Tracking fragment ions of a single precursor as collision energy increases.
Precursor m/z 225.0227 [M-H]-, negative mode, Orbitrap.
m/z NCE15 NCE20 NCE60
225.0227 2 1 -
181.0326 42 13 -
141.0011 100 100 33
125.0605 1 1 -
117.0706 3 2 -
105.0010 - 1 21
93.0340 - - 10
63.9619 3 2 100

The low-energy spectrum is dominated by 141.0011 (C6H5O2S-), the high-energy spectrum by 63.9619 (O2S-).
{"fragments": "181.0326 C9H9O2S-; 141.0011 C6H5O2S-; 105.0010 C3H5O2S-; 63.9619 O2S-", "formula": "C10H10O4S", "smiles": "O=C(O)C1(S(=O)(=O)c2ccccc2)CC1", "name": "1-(phenylsulfonyl)cyclopropanecarboxylic acid"}
